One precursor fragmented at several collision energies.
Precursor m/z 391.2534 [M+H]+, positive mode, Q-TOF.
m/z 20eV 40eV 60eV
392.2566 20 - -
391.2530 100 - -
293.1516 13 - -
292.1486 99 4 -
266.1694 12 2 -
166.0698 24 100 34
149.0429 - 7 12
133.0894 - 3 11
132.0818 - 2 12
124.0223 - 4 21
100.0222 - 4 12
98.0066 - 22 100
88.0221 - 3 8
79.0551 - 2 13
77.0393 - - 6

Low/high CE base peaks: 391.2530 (C21H35N4OS+) / 98.0066 (C4H4NS+).
FRAGMENTS	292.1486 C15H22N3OS+; 266.1694 C14H24N3S+; 166.0698 C9H12NS+; 149.0429 C9H9S+; 124.0223 C6H6NS+; 100.0222 C4H6NS+; 98.0066 C4H4NS+; 79.0551 C6H7+
FORMULA	C21H34N4OS
SMILES	O=C(NC1CCCCC1)NC1CCN(Cc2cnc(C3CCCC3)s2)CC1
